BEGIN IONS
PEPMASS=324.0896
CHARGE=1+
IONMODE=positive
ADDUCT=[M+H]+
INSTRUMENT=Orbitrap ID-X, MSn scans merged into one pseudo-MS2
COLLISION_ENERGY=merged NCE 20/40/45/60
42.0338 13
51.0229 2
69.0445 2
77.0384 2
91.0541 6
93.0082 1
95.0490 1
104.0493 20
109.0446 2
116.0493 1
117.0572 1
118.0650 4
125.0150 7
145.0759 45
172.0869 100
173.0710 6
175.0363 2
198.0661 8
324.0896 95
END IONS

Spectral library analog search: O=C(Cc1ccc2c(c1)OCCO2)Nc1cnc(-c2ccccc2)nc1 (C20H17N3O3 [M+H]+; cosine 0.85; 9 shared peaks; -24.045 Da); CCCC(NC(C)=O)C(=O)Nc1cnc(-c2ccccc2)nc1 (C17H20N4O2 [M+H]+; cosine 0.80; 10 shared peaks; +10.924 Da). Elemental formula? C18H14ClN3O. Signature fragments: 125.0150 = chlorobenzyl; 91.0541 = benzyl/tropylium; 77.0384 = phenyl. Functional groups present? amide, benzene ring, pyrimidine, aryl chloride. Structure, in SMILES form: c1nc(-c2ccccc2)ncc1NC(=O)Cc1ccc(Cl)cc1.
